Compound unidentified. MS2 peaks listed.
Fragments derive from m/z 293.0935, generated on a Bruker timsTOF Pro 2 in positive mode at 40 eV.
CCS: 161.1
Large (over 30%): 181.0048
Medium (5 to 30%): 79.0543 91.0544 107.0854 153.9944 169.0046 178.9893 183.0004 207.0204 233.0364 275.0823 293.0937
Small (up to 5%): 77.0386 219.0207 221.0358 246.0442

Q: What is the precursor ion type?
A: [M+H]+
Q: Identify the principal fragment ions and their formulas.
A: 233.0364 C9H8F3N2S+, 207.0204 C7H6F3N2S+, 181.0048 C5H4F3N2S+, 178.9893 C5H2F3N2S+, 169.0046 C4H4F3N2S+, 153.9944 C4H3F3NS+, 91.0544 C7H7+, 79.0543 C6H7+
Q: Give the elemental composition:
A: C12H15F3N2OS
Q: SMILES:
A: OC1(C2CCN(c3ncc(C(F)(F)F)s3)CC2)CC1
